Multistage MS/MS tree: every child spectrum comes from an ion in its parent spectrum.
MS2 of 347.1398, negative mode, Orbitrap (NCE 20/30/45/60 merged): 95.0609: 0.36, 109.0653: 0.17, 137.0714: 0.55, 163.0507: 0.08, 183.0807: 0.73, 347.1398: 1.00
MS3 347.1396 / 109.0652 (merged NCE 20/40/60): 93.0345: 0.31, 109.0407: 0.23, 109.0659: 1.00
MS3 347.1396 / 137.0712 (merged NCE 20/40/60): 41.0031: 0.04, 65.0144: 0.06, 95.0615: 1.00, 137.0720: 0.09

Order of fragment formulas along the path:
C21H19N2O3-, minus C14H10N2O2 gives C7H9O-
C21H19N2O3-, minus C14H10O2 gives C7H9N2O-
Adduct: [M-H]-
Formula: C21H20N2O3
Smiles: CC(=NNC(=O)C(O)(c1ccccc1)c1ccccc1)c1ccc(C)o1
